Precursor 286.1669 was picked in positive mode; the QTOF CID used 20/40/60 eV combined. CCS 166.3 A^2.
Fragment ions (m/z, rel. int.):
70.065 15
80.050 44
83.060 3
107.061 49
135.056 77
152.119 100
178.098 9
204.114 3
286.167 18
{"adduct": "[M+H]+", "precursor_ion": "C15H20N5O+", "fragments": "152.119 C8H14N3+, 135.056 C7H7N2O+, 107.061 C6H7N2+", "formula": "C15H19N5O", "rdbe": "9", "groups": "amide; pyrrolidine; pyrazole", "smiles": "Cc1cnn(C2CCN(C(=O)c3c[nH]nc3C3CC3)C2)c1"}
